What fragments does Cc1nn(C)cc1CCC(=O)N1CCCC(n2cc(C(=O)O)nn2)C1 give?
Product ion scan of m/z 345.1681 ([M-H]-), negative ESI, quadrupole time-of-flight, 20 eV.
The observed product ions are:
<mz>301.1795 123.0928 149.0714 273.1729 247.1578</mz>
<intensity>100 20 14 11 3</intensity>
<assignment>"C15H21N6O-" "C7H11N2-" "C8H9N2O-" "" ""</assignment>
